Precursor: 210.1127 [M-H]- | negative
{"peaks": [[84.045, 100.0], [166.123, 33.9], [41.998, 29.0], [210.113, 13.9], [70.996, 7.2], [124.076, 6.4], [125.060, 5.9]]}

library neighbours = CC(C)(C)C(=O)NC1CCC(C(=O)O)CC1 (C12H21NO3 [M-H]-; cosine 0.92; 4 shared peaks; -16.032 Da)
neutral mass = 211.1208
formula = C11H17NO3
fragments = 166.123 C10H16NO-, 84.045 C4H6NO-, 41.998 CNO-
diagnostic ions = 41.998 = cyanate
groups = carboxylic acid, amide
smiles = O=C(O)C1CCC(NC(=O)C2CC2)CC1
instrument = Orbitrap ID-X
collision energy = NCE 45%
